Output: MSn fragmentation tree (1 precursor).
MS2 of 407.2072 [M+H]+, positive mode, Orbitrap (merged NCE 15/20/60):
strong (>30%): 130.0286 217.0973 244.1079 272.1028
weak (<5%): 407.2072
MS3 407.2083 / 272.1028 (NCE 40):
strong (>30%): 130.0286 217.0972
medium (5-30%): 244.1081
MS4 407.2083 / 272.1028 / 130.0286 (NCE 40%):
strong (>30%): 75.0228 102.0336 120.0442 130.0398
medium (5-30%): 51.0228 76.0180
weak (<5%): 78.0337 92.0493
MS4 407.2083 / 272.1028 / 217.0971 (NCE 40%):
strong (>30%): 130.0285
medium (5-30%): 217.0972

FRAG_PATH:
C23H27N4O3+, minus C9H13N gives C14H14N3O3+, minus C6H10N2O2 gives C8H4NO+
C23H27N4O3+, minus C9H13N gives C14H14N3O3+, minus C2HNO gives C12H13N2O2+
Which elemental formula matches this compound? C23H26N4O3
Give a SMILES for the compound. CCc1cccc(C)c1NC(=O)Cn1nc(N2CCOCC2)c2ccccc2c1=O
Exam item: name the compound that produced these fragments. N-(2-ETHYL-6-METHYLPHENYL)-2-[4-(MORPHOLIN-4-YL)-1-OXO-1,2-DIHYDROPHTHALAZIN-2-YL]ACETAMIDE
